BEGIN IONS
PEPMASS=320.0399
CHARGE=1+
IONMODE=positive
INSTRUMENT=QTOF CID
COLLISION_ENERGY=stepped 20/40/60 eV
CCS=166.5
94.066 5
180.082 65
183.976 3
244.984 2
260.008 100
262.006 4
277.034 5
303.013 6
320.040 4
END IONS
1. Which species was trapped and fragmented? [M+H]+
2. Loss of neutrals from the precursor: H3N (ammonia) to 303.013
3. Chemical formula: C14H14BrN3O
4. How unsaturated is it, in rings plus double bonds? 9
5. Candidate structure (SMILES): NC(=O)NC(Cc1ccccn1)c1ccc(Br)cc1
